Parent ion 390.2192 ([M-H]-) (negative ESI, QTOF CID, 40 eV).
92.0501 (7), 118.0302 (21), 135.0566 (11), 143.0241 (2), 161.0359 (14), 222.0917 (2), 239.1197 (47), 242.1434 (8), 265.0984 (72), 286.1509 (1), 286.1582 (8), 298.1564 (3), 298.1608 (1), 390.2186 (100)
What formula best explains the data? C24H29N3O2
Substructures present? amide, urea, benzene ring
Compound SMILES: C(Cc1ccccc1)NC(=O)c1ccc(NC(=O)N2CCCC3(CC2)CC3)cc1
